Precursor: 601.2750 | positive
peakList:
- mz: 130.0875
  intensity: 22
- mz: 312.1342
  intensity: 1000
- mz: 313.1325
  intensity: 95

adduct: [2M+Na]+
formula: C15H19N3O3
rdbe: 8
smiles: CC(C)C(C)NC(=O)COc1ccc(-c2nnco2)cc1
instrument: Bruker timsTOF Pro 2
collision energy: 20 eV
ccs: 245.3
